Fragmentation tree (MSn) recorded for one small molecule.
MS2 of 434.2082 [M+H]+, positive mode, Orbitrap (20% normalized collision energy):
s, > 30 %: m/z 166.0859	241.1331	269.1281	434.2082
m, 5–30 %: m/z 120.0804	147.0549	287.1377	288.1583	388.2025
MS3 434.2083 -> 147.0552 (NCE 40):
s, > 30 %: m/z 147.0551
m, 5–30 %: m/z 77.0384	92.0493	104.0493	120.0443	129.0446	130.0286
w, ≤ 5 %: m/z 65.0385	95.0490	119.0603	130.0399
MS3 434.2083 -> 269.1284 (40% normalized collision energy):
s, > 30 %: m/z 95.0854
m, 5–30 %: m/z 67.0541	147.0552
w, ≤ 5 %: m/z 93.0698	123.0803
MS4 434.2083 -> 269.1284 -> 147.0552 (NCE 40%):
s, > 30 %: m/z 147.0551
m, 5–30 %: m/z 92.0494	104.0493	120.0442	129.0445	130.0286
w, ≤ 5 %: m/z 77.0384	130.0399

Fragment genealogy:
C25H28N3O4+ -(C17H21NO3)-> C8H7N2O+
C25H28N3O4+ -(C9H11NO2)-> C16H17N2O2+ -(C8H10O)-> C8H7N2O+
Anyone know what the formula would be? C25H27N3O4. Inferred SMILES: O=C(NC(Cc1ccccc1)C(=O)O)C1CCC(Cn2cnc3ccccc3c2=O)CC1. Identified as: N-()trans-4-)(4-oxoquinazolin-3(4H)-yl)methyl(cyclohexylcarbonyl)-L-phenylalanine.
